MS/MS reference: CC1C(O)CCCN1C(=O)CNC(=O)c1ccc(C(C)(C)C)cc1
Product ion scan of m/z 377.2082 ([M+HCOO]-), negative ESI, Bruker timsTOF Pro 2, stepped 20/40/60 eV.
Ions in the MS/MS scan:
| mz | intensity | assignment |
| ----- | ----- | ----- |
| 331.203 | 100 | C19H27N2O3- |
| 313.192 | 3 | C19H25N2O2- |
| 261.161 | 3 | C15H21N2O2- |
| 253.028 | 3 |  |
| 233.130 | 5 | C13H17N2O2- |
| 216.103 | 29 | C13H14NO2- |
| 172.113 | 9 | C12H14N- |
